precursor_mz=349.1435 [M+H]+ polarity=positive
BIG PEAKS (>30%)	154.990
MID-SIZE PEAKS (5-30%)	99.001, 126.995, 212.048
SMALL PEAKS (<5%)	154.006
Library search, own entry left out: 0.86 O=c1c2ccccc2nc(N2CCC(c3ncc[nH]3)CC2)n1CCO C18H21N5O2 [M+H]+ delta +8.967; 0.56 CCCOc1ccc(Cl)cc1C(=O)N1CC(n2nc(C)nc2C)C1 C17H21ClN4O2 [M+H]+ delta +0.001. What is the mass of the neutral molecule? 348.1353. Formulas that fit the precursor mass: C17H21ClN4O2 (+2.6 ppm), C12H26FO8P (+3.7 ppm), C16H25ClO6 (+6.5 ppm); 82 CHNOPSFCl formulas within 10 ppm. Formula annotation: C17H21ClN4O2. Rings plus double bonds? 9. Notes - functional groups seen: amide, benzene ring, aryl chloride. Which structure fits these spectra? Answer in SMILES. C1(Oc2ccc(Cl)cc2C(=O)NC(C)Cn2cncn2)CCCC1. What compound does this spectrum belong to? 5-chloro-2-(cyclopentyloxy)-N-[1-(1H-1,2,4-triazol-1-yl)propan-2-yl]benzamide. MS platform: Bruker timsTOF Pro 2. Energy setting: 60 eV. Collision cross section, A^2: 187.0.
